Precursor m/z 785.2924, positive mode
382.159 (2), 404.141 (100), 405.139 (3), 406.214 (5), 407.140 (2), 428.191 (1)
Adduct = [2M+Na]+
Neutral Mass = 381.1511
Formula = C21H23N3O2S
Precursor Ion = C42H46N6NaO4S2+
Instrument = Bruker timsTOF Pro 2
Collision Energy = 20 eV
Ccs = 276.4
